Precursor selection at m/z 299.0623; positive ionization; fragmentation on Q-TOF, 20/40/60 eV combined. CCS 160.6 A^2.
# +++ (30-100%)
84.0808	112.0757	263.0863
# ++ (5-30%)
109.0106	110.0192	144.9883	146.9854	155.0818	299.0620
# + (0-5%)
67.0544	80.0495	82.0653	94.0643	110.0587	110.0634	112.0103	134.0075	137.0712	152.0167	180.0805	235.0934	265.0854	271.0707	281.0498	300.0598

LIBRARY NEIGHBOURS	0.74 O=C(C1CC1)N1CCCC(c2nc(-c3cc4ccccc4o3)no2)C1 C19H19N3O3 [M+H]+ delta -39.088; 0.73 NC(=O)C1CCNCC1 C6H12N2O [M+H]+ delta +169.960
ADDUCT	[M+H-NH3]+
FORMULA	C13H18ClN3O2S
FRAGMENTS	263.0863 C13H15N2O2S+, 112.0757 C6H10NO+, 84.0808 C5H10N+
GROUPS	amide, urea, piperidine, thiophene, aryl chloride
SMILES	NC(=O)N1CCCC(C(=O)NCCc2ccc(Cl)s2)C1
